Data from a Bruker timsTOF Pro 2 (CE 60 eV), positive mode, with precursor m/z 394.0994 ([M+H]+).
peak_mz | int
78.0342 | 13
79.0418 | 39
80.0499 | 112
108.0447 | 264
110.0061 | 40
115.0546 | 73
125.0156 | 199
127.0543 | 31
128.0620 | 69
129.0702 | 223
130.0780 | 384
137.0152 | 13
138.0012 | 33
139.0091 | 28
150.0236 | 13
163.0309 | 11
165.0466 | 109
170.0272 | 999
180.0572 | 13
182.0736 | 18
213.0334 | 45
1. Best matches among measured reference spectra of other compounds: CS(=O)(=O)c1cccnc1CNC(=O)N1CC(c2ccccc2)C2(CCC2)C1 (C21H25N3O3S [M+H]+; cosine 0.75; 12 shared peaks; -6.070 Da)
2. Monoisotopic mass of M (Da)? 393.0914
3. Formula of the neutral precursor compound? C18H20ClN3O3S
4. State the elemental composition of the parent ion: C18H21ClN3O3S+
5. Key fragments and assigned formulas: 170.0272 C7H8NO2S+, 130.0780 C10H10+, 129.0702 C10H9+, 125.0156 C7H6Cl+, 108.0447 C6H6NO+
6. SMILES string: CS(=O)(=O)c1cccnc1CNC(=O)N1CCC(c2cccc(Cl)c2)C1
